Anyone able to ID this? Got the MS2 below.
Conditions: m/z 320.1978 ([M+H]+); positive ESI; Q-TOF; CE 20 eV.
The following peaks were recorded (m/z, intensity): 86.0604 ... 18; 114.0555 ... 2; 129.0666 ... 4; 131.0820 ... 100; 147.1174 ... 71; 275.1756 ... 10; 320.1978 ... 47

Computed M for [M+H]+: 320.1978 - 1.0073 = 319.1905
Mass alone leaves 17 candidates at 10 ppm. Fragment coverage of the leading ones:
C14H26FN3O4 -0.7 ppm, 60%
C17H25N3O3 +2.9 ppm, 100%
C11H26N7O2P +6.2 ppm, 100%
C10H22FN9O2 +7.8 ppm, 100%
Candidate C17H25N3O3 preferred (+2.9 ppm, RDBE 7); candidates such as C11H26N7O2P achieve the same coverage only with more heteroatom kinds.
Here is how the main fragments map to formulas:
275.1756 C16H23N2O2+, loss of formamide (or NH3 + CO) (CH3NO)
147.1174 C11H15+, loss of C6H11N3O3
131.0820 C5H11N2O2+, loss of C12H15NO
129.0666 C5H9N2O2+, loss of C12H17NO
86.0604 C4H8NO+, loss of C13H18N2O2
Which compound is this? N4-[2-(2,4,6-trimethylphenyl)ethyl]morpholine-2,4-dicarboxamide, C17H25N3O3, SMILES Cc1cc(C)c(CCNC(=O)N2CCOC(C(N)=O)C2)c(C)c1.
